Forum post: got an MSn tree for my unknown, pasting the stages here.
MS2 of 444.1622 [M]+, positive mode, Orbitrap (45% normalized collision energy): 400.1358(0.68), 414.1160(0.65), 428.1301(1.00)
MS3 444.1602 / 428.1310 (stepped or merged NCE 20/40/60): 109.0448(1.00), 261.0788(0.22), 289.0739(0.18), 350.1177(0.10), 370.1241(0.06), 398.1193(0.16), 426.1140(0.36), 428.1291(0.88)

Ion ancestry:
C27H23FNO4+, minus CH4 gives C26H19FNO4+
{"formula": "C27H23FNO4+", "smiles": "COc1ccc2c(Cc3ccccc3F)c3[n+](cc2c1OC)CCc1cc2c(cc1-3)OCO2"}
